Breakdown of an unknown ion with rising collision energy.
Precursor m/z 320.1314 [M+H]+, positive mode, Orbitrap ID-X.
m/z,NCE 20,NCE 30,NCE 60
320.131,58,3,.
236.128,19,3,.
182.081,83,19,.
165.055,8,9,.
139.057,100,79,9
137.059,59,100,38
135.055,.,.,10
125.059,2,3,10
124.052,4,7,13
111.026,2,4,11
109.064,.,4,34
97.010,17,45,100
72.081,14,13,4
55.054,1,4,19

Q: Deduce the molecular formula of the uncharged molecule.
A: C17H21NO3S
Q: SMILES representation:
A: COc1ccc(OCC(=O)NCC(C)(C)c2ccsc2)cc1
